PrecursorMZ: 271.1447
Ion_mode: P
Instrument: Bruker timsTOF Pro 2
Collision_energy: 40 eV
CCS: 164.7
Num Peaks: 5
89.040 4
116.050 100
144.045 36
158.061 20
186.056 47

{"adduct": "[M+H]+", "formula": "C16H18N2O2", "smiles": "Cc1oc(-c2ccccc2)nc1C(=O)N1CCCCC1"}
